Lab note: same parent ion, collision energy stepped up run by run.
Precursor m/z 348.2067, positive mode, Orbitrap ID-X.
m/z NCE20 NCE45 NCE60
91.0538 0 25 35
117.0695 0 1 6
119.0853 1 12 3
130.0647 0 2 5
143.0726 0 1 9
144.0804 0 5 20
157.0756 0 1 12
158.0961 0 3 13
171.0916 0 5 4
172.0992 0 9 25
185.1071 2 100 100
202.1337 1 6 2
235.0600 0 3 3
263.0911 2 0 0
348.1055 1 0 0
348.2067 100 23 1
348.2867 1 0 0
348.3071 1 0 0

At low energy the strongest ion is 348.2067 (C22H26N3O+), but at high energy 185.1071 (C12H13N2+) outgrows it.
Q: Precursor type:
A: [M+H]+
Q: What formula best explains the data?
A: C22H25N3O
Q: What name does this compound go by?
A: N-{2-[4-(1-methyl-1H-pyrazol-5-yl)phenyl]ethyl}-2-phenylbutanamide
Q: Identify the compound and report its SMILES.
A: CCC(C(=O)NCCc1ccc(-c2ccnn2C)cc1)c1ccccc1
